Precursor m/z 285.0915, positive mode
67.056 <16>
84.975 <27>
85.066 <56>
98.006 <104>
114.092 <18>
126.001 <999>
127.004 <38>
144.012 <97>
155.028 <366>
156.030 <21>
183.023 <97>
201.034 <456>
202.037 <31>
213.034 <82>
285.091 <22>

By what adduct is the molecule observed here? [M+H]+. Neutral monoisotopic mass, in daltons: 284.0831. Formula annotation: C12H16N2O4S. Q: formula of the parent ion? C12H17N2O4S+. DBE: 6. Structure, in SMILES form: Cc1nc(C(=O)N(CC(=O)O)C2CCOCC2)cs1. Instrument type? Bruker timsTOF Pro 2. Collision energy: 20/40/60 eV combined.
